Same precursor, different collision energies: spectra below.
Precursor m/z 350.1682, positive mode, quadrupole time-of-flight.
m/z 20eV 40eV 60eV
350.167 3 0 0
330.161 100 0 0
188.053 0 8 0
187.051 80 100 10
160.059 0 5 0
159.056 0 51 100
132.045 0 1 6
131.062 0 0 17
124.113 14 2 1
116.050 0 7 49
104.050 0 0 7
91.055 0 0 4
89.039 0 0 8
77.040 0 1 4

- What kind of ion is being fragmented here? [M+H]+
- What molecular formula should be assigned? C18H21F2N3O2
- Structure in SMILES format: O=C(NCCC1CCC(F)(F)CC1)c1cccc(-n2cc[nH]c2=O)c1
